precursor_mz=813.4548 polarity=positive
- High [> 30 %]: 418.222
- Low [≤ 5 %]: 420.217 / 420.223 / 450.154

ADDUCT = [2M+Na]+
FORMULA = C22H29N5O2
FRAGMENTS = 418.222 C22H29N5NaO2+
INSTRUMENT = Bruker timsTOF Pro 2
COLLISION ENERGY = 40 eV
CCS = 276.1
